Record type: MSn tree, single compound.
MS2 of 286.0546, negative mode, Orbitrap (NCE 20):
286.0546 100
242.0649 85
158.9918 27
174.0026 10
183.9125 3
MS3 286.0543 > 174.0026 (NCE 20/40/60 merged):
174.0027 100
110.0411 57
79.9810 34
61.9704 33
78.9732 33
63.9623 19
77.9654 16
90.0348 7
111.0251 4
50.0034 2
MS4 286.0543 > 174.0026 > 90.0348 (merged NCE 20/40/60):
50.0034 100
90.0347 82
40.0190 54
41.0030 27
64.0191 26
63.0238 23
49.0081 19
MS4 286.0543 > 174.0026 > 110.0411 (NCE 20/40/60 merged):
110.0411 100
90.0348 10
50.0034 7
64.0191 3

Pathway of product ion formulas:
C12H13FNO4S- -(C6H8O2)-> C6H5FNO2S- -(FHO2S)-> C6H4N-
Question: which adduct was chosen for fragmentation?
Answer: [M-H]-
Question: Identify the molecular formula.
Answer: C12H14FNO4S
Question: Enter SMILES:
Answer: O=C(O)C1CCN(S(=O)(=O)c2ccc(F)cc2)CC1
